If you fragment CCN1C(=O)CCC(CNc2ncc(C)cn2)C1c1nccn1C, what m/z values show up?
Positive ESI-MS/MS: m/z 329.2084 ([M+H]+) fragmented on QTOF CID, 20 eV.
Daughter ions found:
strong (>30%): 208.145 [C11H18N3O+] 329.209 [C17H25N6O+]
medium (5-30%): 122.072 [C6H8N3+] 220.145 [C12H18N3O+] 163.088 [C9H11N2O+]
weak (<5%): 247.156 [C13H19N4O+] 138.092 [C8H12NO+]
CCS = 176.1
